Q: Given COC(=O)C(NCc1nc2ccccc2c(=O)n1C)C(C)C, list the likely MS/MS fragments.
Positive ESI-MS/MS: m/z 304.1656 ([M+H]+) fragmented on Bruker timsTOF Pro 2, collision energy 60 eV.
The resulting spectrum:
77.039 : 9% | 84.081 : 46% | 92.050 : 72% | 104.050 : 9% | 120.045 : 100% | 130.029 : 21% | 132.045 : 16% | 161.071 : 81%
Ion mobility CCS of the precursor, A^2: 170.4
